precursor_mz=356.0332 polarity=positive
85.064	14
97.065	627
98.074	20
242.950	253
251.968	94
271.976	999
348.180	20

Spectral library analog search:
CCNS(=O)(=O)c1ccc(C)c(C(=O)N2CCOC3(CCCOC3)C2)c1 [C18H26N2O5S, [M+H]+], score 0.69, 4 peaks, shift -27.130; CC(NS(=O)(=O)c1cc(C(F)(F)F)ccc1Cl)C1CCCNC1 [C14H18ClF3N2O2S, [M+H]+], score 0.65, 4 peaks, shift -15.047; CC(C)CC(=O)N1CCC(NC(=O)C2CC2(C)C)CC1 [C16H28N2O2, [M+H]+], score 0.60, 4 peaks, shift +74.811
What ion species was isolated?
[M+H-H2O]+
What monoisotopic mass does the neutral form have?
373.0362
Which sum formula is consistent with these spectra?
C13H15ClF3NO4S
Predicted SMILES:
CC1OCCC1(O)CNS(=O)(=O)c1ccc(Cl)cc1C(F)(F)F
Identity:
4-chloro-N-[(3-hydroxy-2-methyloxolan-3-yl)methyl]-2-(trifluoromethyl)benzene-1-sulfonamide
Which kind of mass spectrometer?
Bruker timsTOF Pro 2
Which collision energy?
20 eV
CCS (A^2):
167.4
